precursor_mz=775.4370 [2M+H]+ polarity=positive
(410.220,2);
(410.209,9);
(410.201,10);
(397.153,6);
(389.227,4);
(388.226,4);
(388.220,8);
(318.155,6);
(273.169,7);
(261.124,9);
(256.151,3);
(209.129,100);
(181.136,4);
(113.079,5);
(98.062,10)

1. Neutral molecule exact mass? 387.2158
2. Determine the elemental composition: C21H29N3O4
3. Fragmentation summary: 261.124 C14H17N2O3+, 209.129 C11H17N2O2+, 98.062 C5H8NO+
4. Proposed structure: CC(Cc1ccc(NC(=O)C2CCCN(C(=O)N3CCCC3)C2)cc1)C(=O)O
5. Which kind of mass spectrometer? Bruker timsTOF Pro 2
6. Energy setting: 60 eV
7. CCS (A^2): 274.5
